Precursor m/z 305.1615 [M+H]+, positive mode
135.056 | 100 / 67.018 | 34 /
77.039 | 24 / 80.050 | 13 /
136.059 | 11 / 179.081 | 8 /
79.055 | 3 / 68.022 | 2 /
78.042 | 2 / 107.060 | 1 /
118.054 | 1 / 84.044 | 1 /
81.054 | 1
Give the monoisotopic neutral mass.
304.1535
Which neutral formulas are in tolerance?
C10H23F3N4OS (-0.8 ppm), C15H20N4O3 (+2.2 ppm), C10H21ClN8O (+5.1 ppm), C12H24N4O3S (-8.8 ppm), C10H18F2N8O (-9.7 ppm); 20 CHNOPSFCl formulas within 10 ppm
Best-fit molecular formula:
C15H20N4O3
Inferred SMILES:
Cc1cc(CN(C)C(=O)c2n[nH]c3c2CC(C)OC3C)no1
Instrument:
Bruker timsTOF Pro 2
Collision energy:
60 eV
CCS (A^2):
173.8
